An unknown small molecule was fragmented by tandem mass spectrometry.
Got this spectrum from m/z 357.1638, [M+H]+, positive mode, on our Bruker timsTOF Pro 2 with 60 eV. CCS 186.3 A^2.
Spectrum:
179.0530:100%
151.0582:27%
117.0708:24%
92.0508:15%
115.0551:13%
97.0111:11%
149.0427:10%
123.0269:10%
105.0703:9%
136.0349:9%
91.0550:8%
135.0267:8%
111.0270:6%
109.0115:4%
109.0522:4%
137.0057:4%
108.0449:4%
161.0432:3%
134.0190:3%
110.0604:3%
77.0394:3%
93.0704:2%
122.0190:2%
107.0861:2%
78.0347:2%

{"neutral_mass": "356.1558", "precursor_ion": "C20H25N2O2S+", "fragments": "179.0530 C10H11OS+, 151.0582 C9H11S+, 149.0427 C9H9S+, 97.0111 C5H5S+, 92.0508 C6H6N+", "formula": "C20H24N2O2S", "rdbe": "10", "groups": "amide, pyridine, pyrrolidine, thiophene", "smiles": "CC1CCc2c(C(=O)N3CCC(OCc4ccncc4)C3)csc2C1"}
